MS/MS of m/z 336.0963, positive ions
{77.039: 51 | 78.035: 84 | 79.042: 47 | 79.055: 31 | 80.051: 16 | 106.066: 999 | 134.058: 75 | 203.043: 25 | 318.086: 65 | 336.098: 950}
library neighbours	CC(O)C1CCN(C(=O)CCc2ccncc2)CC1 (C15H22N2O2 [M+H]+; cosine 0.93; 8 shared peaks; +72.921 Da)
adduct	[M+H]+
neutral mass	335.0882
formula	C16H12F3N3O2
smiles	CC(C(=O)Nc1cccc2oc(C(F)(F)F)nc12)c1cccnc1
name	2-(pyridin-3-yl)-N-[2-(trifluoromethyl)-1,3-benzoxazol-4-yl]propanamide
instrument	Bruker timsTOF Pro 2
collision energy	20/40/60 eV combined
ccs	175.1
